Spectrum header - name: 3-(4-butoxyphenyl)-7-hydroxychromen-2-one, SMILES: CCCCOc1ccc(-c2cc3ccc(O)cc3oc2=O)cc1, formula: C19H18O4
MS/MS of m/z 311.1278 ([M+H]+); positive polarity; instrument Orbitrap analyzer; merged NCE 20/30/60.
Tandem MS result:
55.0176 / 3% [C3H3O+]
57.0697 / 3% [C4H9+]
133.0280 / 2% [C8H5O2+]
153.0696 / 8%
165.0696 / 5%
171.0802 / 5%
181.0646 / 14%
199.0752 / 53%
227.0698 / 7% [C14H11O3+]
255.0650 / 84% [C15H11O4+]
311.1276 / 100% [C19H19O4+]
